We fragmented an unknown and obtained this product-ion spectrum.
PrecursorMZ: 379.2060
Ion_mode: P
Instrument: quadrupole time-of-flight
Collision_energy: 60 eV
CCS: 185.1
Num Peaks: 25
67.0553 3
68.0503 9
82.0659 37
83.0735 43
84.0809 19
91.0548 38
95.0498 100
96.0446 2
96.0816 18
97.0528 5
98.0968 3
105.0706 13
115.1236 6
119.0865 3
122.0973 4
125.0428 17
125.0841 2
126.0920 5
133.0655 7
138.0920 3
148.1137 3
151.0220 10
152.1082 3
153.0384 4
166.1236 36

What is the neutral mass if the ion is [M+H]+? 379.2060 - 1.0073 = 378.1987 Da.
Of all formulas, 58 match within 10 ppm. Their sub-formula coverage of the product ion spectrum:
C17H31FN2O4S -0.4 ppm, 95%
C13H30N8OS2 +0.9 ppm, 95%
C20H30N2O3S +2.7 ppm, 99%
C15H31ClN6OS +4.9 ppm, 95%
C14H31N6O2PS +5.4 ppm, 99%
Rather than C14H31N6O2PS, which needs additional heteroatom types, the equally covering C20H30N2O3S is selected (+2.7 ppm, RDBE 7).
Annotated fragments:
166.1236 C10H16NO+, loss of C10H15NO2S
125.0428 C7H9S+, loss of C13H22N2O3
105.0706 C8H9+, loss of C12H22N2O3S
96.0816 C6H10N+, loss of C14H21NO3S
95.0498 C6H7O+, loss of C14H24N2O2S
91.0548 C7H7+, loss of C13H24N2O3S
84.0809 C5H10N+, loss of C15H21NO3S
83.0735 C5H9N+, loss of C15H22NO3S
82.0659 C5H8N+, loss of C15H23NO3S
Cleaved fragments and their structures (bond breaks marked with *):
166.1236 *C1CCN(C(=O)C2(*)CCCC2)C1
105.0706 *c1cc(C)ccc1C
96.0816 *CCC(C*)CNC
95.0498 *C(=O)C1(*)CCCC1
ID: CNCC1CCN(C(=O)C2(S(=O)(=O)c3cc(C)ccc3C)CCCC2)C1  FORMULA: C20H30N2O3S
